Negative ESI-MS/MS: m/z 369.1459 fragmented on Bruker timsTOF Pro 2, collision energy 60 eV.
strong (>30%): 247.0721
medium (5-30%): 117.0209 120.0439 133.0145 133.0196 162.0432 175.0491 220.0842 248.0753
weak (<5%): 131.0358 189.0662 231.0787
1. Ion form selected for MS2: [M-H]-
2. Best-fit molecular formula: C20H22N2O5
3. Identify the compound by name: 2-(furan-2-yl)-N-[2-methoxy-5-(morpholine-4-carbonyl)phenyl]cyclopropane-1-carboxamide
4. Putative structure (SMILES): COc1ccc(C(=O)N2CCOCC2)cc1NC(=O)C1CC1c1ccco1
